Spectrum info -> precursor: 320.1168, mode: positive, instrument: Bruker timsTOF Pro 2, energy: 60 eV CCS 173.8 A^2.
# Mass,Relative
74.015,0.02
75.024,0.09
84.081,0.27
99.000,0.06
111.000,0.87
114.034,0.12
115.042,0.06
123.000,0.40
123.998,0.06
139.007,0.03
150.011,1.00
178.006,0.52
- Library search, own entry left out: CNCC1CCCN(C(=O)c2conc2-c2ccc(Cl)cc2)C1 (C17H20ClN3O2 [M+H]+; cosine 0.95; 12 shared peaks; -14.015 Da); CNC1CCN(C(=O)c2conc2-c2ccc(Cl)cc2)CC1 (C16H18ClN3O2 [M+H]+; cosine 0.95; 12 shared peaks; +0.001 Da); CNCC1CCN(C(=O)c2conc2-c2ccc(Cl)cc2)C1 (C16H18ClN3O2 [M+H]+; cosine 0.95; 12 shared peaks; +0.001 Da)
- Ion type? [M+H]+
- Which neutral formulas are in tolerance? C16H18ClN3O2 (+2.4 ppm), C15H18N3O3P (+3.0 ppm), C9H21NO11 (-6.1 ppm), C9H23ClFN5S2 (+8.7 ppm); 54 CHNOPSFCl formulas within 10 ppm
- Empirical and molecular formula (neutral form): C16H18ClN3O2
- Molecular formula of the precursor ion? C16H19ClN3O2+
- Functional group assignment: amide; secondary amine; benzene ring; piperidine; aryl chloride
- Molecular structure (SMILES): CNC1CCCN(C(=O)c2conc2-c2ccc(Cl)cc2)C1
